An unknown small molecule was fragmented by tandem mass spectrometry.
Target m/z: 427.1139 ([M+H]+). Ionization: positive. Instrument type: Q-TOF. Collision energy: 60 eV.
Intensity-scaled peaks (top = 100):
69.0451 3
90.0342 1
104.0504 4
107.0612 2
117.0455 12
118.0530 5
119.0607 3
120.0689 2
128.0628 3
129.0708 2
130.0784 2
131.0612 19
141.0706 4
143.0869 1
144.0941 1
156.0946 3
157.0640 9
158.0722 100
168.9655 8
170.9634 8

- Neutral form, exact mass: 426.1055
- Precursor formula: C21H24BrN4O+
- Major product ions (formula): 168.9655 C7H6Br+; 158.0722 C9H8N3+; 157.0640 C11H9O+; 118.0530 C7H6N2+; 117.0455 C7H5N2+
- How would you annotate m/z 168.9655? C7H6Br+
- If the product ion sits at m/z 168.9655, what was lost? C14H18N4O
- Which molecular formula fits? C21H23BrN4O
- Determine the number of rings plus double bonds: 12
- Which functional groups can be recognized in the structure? secondary amine; benzene ring; pyridine; imidazole; aryl bromide
- SMILES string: Brc1ccc(C2(CNC(c3cccnc3)c3ncc[nH]3)CCOCC2)cc1
